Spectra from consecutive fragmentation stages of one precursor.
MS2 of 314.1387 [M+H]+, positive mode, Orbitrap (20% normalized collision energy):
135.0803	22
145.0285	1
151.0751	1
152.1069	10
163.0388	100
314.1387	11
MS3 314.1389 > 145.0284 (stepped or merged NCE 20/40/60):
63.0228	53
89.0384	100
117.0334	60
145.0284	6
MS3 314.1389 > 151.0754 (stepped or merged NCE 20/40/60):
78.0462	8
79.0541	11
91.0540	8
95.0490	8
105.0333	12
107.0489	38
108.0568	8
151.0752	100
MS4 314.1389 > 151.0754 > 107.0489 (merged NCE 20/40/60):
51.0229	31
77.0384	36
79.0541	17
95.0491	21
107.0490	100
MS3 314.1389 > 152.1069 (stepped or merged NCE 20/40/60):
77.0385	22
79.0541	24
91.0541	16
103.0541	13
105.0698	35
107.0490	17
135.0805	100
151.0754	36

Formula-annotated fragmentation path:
C18H20NO4+ -(C9H15NO2)-> C9H5O2+
C18H20NO4+ -(C9H6O3)-> C9H14NO+
FORMULA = C18H19NO4
CLASS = Benzenoids > Phenols
SMILES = COc1ccc(CCNC(=O)C=Cc2ccc(O)c(O)c2)cc1
NAME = N-Caffeoyl O-methyltyramine
